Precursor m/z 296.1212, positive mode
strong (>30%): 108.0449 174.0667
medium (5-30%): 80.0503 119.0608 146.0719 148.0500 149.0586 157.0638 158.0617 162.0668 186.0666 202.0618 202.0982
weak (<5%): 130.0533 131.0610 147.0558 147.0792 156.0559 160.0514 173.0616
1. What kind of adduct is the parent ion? [M+H]+
2. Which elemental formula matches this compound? C14H15F2N3O2
3. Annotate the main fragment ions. 186.0666 C10H8N3O+, 174.0667 C9H8N3O+, 108.0449 C6H6NO+
4. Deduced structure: c1cc(OCC(F)F)ccc1Nc1nccn(CC)c1=O
5. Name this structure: 3-{[4-(2,2-difluoroethoxy)phenyl]amino}-1-ethyl-1,2-dihydropyrazin-2-one
6. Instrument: Bruker timsTOF Pro 2
7. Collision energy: 60 eV
8. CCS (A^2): 171.6
